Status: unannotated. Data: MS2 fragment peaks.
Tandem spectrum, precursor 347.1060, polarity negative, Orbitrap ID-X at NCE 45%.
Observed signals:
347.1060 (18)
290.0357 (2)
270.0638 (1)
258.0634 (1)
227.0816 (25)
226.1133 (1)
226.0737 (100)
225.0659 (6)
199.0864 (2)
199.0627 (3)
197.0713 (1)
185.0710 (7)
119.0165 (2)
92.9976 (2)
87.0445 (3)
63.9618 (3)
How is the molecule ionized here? [M-H]-. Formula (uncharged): C17H20N2O4S. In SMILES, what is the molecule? CC(C)CS(=O)(=O)Nc1ccc2c(c1)N(C(=O)c1ccco1)CC2.
